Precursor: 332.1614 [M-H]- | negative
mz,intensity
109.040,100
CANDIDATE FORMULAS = C17H23N3O4 (-0.5 ppm), C13H27F3NO3P (+1.8 ppm), C18H24FN3S (+3.5 ppm), C15H28NO5P (-5.5 ppm), C10H23ClF3N7 (+9.4 ppm); 32 CHNOPSFCl formulas within 10 ppm
FORMULA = C17H23N3O4
GROUPS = carboxylic acid, amide, piperidine
SMILES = O=C(O)C1CCC(C(=O)N2CCCC(c3noc(C4CC4)n3)C2)C1
INSTRUMENT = Bruker timsTOF Pro 2
COLLISION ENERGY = 60 eV
CCS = 180.8
